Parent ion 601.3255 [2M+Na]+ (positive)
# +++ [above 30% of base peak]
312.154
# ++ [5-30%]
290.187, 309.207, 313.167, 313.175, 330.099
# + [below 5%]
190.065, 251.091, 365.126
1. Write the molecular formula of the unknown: C17H23NO3
2. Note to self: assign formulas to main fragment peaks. 312.154 C17H23NNaO3+
3. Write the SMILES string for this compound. CC(c1ccccc1)N(C)C(=O)C1CCC(C(=O)O)CC1
4. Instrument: Bruker timsTOF Pro 2
5. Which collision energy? 20 eV
6. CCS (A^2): 237.5
